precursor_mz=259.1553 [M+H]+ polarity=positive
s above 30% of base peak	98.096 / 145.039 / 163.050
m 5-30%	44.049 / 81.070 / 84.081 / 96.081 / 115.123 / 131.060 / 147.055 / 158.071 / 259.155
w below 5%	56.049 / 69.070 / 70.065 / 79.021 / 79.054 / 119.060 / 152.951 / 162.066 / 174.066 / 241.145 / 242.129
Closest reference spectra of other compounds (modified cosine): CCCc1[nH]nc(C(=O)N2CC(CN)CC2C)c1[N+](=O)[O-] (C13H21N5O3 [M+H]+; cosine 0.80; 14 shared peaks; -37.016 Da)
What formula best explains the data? C14H18N4O
Main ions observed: 145.039 C8H5N2O+, 98.096 C6H12N+, 44.049 C2H6N+
List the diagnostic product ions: 84.081 = tetrahydropyridinium (piperidine type)
Rings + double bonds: 8
Which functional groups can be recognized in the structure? amide; secondary amine; benzene ring; piperidine; pyrazole
SMILES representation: O=C(NCC1CCCNC1)c1n[nH]c2ccccc12
Which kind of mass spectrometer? Orbitrap ID-X
CE: NCE 45
